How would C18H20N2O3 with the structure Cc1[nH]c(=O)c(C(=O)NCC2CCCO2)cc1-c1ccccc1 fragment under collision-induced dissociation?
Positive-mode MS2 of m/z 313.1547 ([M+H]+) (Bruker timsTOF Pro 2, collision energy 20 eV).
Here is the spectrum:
m/z 85.065:61 "C5H9O+"|211.087:179 "C13H11N2O+"|212.071:914 "C13H10NO2+"|229.098:56 "C13H13N2O2+"|230.086:36|295.144:97 "C18H19N2O2+"|313.155:1000 "C18H21N2O3+"
